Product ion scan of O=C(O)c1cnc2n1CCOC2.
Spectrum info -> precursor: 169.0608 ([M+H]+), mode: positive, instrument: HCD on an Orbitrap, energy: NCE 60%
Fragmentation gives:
<peak_mz>41.026 41.039 42.034 52.018 54.034 66.034 69.045 78.034 81.045 93.045 95.024 95.061 121.040 125.035 139.051 169.061</peak_mz>
<rel_int>6 3 10 4 78 23 25 7 100 32 4 18 10 34 54 5</rel_int>
